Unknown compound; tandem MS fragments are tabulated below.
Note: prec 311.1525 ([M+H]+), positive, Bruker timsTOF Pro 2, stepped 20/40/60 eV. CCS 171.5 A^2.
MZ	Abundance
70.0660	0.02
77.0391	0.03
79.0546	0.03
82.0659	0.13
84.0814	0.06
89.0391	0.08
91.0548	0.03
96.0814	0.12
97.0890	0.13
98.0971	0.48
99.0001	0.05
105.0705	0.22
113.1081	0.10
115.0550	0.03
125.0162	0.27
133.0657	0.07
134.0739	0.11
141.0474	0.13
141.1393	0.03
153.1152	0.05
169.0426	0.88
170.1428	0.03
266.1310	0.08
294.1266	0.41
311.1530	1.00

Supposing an [M+H]+ ion, M works out to 311.1525 - 1.0073 = 310.1452 Da.
formula_candidates=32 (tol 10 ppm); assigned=C16H23ClN2O2; error=+1.3 ppm; rdbe=6
Subformula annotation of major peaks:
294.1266 C16H21ClNO2+, loss of ammonia (H3N)
169.0426 C9H10ClO+, loss of C7H14N2O
141.0474 C8H10Cl+, loss of C8H14N2O2
125.0162 C7H6Cl+, loss of C9H18N2O2; chlorobenzyl
105.0705 C8H9+, loss of C8H15ClN2O2
98.0971 C6H12N+, loss of C10H12ClNO2
97.0890 C6H11N+, loss of C10H13ClNO2
96.0814 C6H10N+, loss of C10H14ClNO2
82.0659 C5H8N+, loss of C11H16ClNO2
Assign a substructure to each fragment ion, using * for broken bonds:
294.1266 *C1CCN(C(=O)C(C)Oc2cc(C)ccc2Cl)C(C)C1
169.0426 *C(C)Oc1cc(C)ccc1Cl
125.0162 *c1cc(C)ccc1Cl
97.0890 *C1CCN(*)C(C)C1
Best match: Cc1ccc(Cl)c(OC(C)C(=O)N2CCC(N)CC2C)c1 [C16H23ClN2O2]
